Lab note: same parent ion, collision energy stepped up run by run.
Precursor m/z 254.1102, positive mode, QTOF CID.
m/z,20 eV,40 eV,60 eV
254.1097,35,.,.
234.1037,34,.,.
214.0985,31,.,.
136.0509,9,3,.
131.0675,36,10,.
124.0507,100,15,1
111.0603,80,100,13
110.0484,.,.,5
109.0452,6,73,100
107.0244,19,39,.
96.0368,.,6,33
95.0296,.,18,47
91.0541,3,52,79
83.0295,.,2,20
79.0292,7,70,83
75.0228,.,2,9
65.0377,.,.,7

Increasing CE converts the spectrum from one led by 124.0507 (C5H6N3O+) to one led by 109.0452 (C7H6F+).
adduct: [M+H-H2O]+
fragments: 234.1037 C12H13FN3O+; 214.0985 C12H12N3O+; 131.0675 C7H9F2+; 124.0507 C5H6N3O+; 111.0603 C7H8F+; 109.0452 C7H6F+; 107.0244 C5H3N2O+; 95.0296 C6H4F+
formula: C12H15F2N3O2
smiles: O=C(NCC1(O)CCC(F)(F)CC1)c1cnccn1
